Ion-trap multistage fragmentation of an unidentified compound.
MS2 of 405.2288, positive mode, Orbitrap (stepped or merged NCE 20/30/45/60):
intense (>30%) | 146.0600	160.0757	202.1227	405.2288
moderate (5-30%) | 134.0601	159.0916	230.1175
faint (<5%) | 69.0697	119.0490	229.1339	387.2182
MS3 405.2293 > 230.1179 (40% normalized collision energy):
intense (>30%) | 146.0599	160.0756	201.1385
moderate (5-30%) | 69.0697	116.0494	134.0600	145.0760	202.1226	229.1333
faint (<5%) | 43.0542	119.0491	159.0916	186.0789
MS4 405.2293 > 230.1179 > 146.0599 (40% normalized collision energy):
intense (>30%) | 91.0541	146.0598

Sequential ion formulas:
C24H29N4O2+ -(C10H13N3)-> C14H16NO2+ -(C5H8O)-> C9H8NO+
{"adduct": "[M+H]+", "formula": "C24H28N4O2", "smiles": "CC(C)CC(C(=O)NCCCc1nc2ccccc2[nH]1)N1Cc2ccccc2C1=O", "name": "N-[3-(1H-benzimidazol-2-yl)propyl]-4-methyl-2-(1-oxo-1,3-dihydro-2H-isoindol-2-yl)pentanamide"}
